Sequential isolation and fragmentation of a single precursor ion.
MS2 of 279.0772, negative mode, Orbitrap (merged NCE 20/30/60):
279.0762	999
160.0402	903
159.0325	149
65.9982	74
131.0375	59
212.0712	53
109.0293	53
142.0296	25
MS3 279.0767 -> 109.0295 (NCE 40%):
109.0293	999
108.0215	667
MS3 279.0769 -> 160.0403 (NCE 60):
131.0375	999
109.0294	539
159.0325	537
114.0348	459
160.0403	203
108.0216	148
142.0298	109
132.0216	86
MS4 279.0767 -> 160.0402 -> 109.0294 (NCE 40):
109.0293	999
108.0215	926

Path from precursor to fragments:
C16H11N2O3- -(C10H6N2O)-> C6H5O2-
C16H11N2O3- -(C7H5NO)-> C9H6NO2- -(C3HN)-> C6H5O2-
Q: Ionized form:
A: [M-H]-
Q: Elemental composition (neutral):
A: C16H12N2O3
Q: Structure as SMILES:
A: c1cc(O)c(O)cc1C=C(C#N)C(=O)Nc1ccccc1
